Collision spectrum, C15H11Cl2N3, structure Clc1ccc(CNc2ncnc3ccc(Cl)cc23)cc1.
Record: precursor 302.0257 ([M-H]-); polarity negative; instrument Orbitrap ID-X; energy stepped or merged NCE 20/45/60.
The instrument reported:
135.995 4
163.006 5
165.022 7
176.001 32
275.014 2
302.025 100
